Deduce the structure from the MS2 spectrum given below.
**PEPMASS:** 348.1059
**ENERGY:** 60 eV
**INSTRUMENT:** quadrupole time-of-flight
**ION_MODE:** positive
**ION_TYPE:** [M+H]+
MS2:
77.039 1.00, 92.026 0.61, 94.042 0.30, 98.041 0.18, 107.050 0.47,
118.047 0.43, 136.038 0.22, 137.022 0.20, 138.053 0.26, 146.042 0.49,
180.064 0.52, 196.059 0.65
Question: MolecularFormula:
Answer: C15H16F3NO5
Question: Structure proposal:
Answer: COc1cccc(OCC(=O)N2CCC(C(=O)O)(C(F)(F)F)C2)c1
Question: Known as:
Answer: 1-[2-(3-methoxyphenoxy)acetyl]-3-(trifluoromethyl)pyrrolidine-3-carboxylic acid
